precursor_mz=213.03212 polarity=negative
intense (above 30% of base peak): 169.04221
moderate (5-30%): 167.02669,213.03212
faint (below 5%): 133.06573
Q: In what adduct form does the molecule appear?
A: [M-H]-
Q: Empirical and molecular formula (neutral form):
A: C10H11ClO3
Q: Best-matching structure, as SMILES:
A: CCC(O)(C(=O)O)c1cccc(Cl)c1
Q: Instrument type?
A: Orbitrap ID-X
Q: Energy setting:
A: NCE 15
